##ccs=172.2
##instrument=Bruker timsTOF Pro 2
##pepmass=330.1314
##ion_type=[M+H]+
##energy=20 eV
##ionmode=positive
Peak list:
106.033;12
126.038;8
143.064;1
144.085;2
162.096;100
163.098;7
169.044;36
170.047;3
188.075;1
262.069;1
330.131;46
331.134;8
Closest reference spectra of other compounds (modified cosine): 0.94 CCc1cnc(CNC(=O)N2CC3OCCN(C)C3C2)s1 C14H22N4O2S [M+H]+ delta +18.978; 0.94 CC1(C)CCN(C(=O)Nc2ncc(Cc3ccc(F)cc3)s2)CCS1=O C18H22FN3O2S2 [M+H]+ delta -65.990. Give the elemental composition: C14H23N3O2S2. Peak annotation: 169.044 C7H9N2OS+; 162.096 C7H16NOS+; 126.038 C6H8NS+; 106.033 C3H8NOS+. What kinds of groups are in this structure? urea; thiazole. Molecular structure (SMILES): N1(C(=O)NCc2ncc(CC)s2)CCS(=O)C(C)(C)CC1.
